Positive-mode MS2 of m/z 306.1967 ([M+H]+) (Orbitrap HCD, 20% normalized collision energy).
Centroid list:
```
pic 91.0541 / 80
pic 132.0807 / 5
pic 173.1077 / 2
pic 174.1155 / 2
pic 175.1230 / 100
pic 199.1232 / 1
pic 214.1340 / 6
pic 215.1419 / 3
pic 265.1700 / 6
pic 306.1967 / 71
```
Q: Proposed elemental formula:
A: C20H23N3
Q: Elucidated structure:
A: N#CCC1CN(Cc2ccccc2)CCN1Cc1ccccc1
